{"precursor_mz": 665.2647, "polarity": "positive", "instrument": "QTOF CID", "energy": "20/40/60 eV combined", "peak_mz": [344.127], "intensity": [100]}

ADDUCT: [2M+Na]+
FORMULA: C17H20FNO4
RDBE: 8
